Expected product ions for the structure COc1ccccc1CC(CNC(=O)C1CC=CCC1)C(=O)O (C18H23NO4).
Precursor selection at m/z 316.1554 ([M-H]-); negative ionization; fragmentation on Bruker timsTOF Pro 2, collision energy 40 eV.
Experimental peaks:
107.050 | 6.3 (C7H7O-); 119.049 | 24.5 (C8H7O-); 124.077 | 100.0 (C7H10NO-); 132.058 | 14.6 (C9H8O-); 135.082 | 4.5 (C9H11O-); 146.038 | 8.7 (C9H6O2-); 147.044 | 27.5 (C9H7O2-); 147.080 | 5.2 (C10H11O-); 159.046 | 8.6 (C10H7O2-); 179.072 | 55.2 (C10H11O3-); 208.098 | 66.2 (C11H14NO3-); 316.156 | 6.2 (C18H22NO4-)
CCS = 183.1
